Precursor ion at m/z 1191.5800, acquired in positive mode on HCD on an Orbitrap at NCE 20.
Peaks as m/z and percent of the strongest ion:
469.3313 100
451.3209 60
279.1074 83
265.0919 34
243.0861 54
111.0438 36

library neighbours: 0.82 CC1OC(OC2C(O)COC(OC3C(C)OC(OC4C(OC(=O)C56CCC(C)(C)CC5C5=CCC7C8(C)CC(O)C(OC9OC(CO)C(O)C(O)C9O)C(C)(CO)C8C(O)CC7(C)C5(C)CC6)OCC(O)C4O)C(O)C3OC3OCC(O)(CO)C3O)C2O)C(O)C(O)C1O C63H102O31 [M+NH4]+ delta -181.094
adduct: [M+H-H2O]+
neutral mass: 1208.5826
formula: C57H92O27
fragments: 279.1074 C11H19O8+, 265.0919 C10H17O8+, 243.0861 C11H15O6+
class: Terpene glycosides
name: Butyroside A
smiles: CC1OC(OC2C(OC(=O)C34CCC(C)(C)CC3C3=CCC5C6(C)CC(O)C(OC7OC(CO)C(O)C(O)C7O)C(C)(CO)C6C(O)CC5(C)C3(C)CC4)OCC(O)C2O)C(O)C(O)C1OC1OCC(O)C(OC2OCC(O)(CO)C2O)C1O
reported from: Diploknema butyracea, Argania spinosa
